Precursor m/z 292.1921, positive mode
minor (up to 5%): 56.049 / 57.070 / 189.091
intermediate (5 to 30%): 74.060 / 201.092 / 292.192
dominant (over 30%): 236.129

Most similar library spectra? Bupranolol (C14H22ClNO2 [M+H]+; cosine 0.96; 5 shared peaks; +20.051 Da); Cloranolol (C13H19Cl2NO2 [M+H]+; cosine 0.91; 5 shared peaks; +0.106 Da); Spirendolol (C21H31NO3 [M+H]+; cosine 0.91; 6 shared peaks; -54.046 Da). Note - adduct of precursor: [M+H]+. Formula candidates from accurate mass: C14H26FNO4 (+0.8 ppm), C10H25N7OS (+2.4 ppm), C17H25NO3 (+4.7 ppm); 4 CHNOPSFCl formulas within 5 ppm. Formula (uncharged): C17H25NO3. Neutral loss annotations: C4H8 (butene) to 236.129. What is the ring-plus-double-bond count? 6. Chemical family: Benzenoids / Tetralins. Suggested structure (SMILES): CC(C)(C)NCC(O)COc1cccc2c1CCCC2=O. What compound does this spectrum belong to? Levobunolol. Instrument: Orbitrap ID-X. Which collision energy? 20% (normalized).
